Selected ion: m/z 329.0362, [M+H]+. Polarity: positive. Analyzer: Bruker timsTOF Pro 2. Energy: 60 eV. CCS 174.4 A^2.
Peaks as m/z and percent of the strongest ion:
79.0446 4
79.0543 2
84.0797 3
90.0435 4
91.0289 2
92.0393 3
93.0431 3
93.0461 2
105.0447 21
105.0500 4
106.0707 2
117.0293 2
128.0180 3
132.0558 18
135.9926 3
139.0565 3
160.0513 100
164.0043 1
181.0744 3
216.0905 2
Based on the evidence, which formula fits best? C13H13ClN2O4S. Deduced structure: CC1(C)CN(S(=O)(=O)c2ccc(Cl)cc2C#N)C1C(=O)O.
